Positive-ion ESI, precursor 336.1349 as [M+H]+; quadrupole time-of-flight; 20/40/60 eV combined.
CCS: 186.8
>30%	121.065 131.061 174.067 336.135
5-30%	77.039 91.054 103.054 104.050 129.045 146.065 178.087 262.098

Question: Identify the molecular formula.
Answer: C19H17N3O3
Question: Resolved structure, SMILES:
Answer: COC(=O)CC(NC(=O)c1cnc2ccccc2n1)c1ccccc1
